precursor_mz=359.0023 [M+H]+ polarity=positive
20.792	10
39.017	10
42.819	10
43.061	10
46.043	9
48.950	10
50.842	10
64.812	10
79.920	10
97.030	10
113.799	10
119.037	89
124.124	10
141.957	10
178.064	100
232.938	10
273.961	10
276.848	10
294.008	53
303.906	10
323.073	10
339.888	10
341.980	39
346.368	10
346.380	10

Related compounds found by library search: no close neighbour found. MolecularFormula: C14H12Cl2N2O3S. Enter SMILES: Cc1cc(Cl)c(Cl)cc1S(=O)(=O)Nc1ccccc1C(N)=O. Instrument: Bruker timsTOF Pro 2. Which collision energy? stepped 20/40/60 eV. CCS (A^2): 254.0.
